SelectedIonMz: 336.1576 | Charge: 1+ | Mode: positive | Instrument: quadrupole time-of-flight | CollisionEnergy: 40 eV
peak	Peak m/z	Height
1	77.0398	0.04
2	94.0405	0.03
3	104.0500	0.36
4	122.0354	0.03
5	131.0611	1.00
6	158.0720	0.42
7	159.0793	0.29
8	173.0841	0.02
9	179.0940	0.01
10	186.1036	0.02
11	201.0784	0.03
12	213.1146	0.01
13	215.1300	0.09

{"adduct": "[M+H]+", "neutral_mass": "335.1495", "precursor_ion": "C17H18N7O+", "fragments": "215.1300 C12H15N4+; 201.0784 C10H9N4O+; 159.0793 C11H11O+; 158.0720 C9H8N3+; 94.0405 C4H4N3+; 77.0398 C6H5+", "diagnostic_ions": "77.0398 = phenyl", "formula": "C17H17N7O", "rdbe": "13", "groups": "amide; aniline nitrogen; benzene ring", "smiles": "Nc1nccnc1C(=O)N(Cc1ccc(-n2cncn2)cc1)C1CC1"}
